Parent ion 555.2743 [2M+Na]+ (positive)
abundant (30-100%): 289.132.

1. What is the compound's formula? C17H18N2O
2. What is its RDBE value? 10
3. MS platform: Bruker timsTOF Pro 2
4. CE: 20/40/60 eV combined
5. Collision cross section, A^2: 242.0
